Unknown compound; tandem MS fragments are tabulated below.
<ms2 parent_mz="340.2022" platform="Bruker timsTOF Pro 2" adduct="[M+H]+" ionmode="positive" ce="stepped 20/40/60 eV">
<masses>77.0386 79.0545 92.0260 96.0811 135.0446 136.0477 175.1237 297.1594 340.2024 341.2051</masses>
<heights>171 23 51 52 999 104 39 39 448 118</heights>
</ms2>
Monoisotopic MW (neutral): 339.1947. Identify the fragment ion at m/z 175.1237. C11H15N2+. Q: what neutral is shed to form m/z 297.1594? C2H5N. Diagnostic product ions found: 135.0446 = methylenedioxybenzyl or methoxybenzoyl; 77.0386 = phenyl. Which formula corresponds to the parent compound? C20H25N3O2. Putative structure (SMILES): COc1ccccc1C(=O)N(C)CC1CCN(C)C1c1cccnc1.
